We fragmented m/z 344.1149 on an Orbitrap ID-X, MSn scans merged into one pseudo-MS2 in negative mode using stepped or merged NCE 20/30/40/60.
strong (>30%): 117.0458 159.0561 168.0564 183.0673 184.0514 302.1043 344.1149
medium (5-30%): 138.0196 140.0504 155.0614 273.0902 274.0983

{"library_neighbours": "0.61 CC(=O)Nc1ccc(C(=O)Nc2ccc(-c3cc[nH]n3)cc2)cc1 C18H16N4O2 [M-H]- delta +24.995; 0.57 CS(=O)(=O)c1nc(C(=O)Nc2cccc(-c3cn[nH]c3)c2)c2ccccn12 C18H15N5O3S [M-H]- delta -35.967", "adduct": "[M-H]-", "formula": "C19H15N5O2", "rdbe": "15", "groups": "amide; benzene ring; pyrazole", "smiles": "O=C(C)Nc1cccc(-c2nc(-c3cccc(-c4ccn[nH]4)c3)no2)c1", "name": "N-(3-{3-[3-(1H-PYRAZOL-5-YL)PHENYL]-1,2,4-OXADIAZOL-5-YL}PHENYL)ACETAMIDE"}
